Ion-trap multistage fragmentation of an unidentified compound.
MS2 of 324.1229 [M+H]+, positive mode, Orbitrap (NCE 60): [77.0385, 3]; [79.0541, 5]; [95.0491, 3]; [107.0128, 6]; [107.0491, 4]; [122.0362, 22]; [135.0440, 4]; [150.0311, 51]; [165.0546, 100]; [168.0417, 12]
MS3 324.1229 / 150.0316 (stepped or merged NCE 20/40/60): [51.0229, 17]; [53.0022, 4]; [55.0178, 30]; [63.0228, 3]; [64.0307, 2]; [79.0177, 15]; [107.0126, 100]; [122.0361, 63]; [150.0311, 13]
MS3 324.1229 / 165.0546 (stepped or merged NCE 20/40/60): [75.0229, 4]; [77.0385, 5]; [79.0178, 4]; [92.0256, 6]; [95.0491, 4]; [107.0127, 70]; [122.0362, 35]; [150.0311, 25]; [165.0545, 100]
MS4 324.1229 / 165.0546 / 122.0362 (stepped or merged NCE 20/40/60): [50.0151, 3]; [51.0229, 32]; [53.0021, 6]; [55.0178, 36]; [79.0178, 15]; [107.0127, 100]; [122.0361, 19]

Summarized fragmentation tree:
C19H18NO4+, minus C11H12NO gives C8H6O3+
C19H18NO4+, minus C10H9NO gives C9H9O3+, minus C2H3O gives C7H6O2+
Based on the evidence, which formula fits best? C19H17NO4
What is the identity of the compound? GNF-Pf-1456
Annotation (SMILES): c1ccc(OC)c(C(=O)Oc2cccc3ccc(C)nc23)c1OC
